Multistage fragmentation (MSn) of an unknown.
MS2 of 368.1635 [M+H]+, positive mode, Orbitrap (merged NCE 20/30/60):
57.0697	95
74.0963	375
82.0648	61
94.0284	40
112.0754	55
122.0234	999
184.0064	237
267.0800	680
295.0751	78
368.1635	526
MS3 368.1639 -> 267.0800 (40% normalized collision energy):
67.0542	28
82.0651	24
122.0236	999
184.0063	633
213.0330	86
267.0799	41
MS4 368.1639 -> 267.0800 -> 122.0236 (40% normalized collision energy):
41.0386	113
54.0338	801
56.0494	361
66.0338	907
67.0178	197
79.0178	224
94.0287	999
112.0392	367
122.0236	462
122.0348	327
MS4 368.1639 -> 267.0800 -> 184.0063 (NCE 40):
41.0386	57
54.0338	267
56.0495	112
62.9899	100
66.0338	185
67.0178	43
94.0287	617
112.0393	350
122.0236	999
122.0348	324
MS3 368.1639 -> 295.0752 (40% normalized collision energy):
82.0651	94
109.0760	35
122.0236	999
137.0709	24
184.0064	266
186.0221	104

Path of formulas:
C17H26N3O4S+ -(C5H11NO)-> C12H15N2O3S+ -(C5H9N)-> C7H6NO3S+
C17H26N3O4S+ -(C4H11N)-> C13H15N2O4S+
FORMULA	C17H25N3O4S
SMILES	CC(C)CNC(=O)C1CCN(C(=O)c2ccc(S(C)(=O)=O)nc2)CC1
